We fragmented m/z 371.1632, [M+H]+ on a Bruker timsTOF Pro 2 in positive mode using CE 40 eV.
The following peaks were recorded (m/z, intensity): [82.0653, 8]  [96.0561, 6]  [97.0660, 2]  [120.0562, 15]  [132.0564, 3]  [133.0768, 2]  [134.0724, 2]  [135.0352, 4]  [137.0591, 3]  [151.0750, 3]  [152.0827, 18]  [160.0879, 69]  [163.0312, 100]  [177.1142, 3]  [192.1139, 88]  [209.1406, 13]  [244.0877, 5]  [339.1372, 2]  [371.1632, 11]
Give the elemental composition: C18H19FN6O2
Best-matching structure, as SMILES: COC1CC(CNC(=O)c2cc(F)cc3[nH]cnc23)N(c2ccncn2)C1
